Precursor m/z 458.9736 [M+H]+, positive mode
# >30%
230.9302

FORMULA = C20H11IO5
SMILES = O=C(Oc1c(-c2ccco2)oc2ccccc2c1=O)c1ccccc1I
INSTRUMENT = Orbitrap ID-X
COLLISION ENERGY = NCE 15
